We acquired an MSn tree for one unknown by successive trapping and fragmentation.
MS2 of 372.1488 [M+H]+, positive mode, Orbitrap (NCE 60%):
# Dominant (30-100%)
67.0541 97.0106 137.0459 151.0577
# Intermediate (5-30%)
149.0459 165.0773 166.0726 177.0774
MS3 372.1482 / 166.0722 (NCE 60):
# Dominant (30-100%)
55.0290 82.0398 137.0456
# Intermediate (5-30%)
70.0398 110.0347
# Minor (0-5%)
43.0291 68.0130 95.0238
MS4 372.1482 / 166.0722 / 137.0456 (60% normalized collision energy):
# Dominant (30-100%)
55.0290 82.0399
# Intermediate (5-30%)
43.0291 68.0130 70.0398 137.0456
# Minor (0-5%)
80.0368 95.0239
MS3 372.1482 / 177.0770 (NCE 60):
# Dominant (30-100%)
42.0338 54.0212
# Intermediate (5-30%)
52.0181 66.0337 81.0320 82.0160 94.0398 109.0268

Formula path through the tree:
C18H22N5O2S+, minus C12H14OS gives C6H8N5O+, minus CH3N gives C5H5N4O+
C18H22N5O2S+, minus C10H13NOS gives C8H9N4O+
Give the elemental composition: C18H21N5O2S
SMILES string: CCOc1nccn2c(CNC(=O)C3(c4cccs4)CCCC3)nnc12
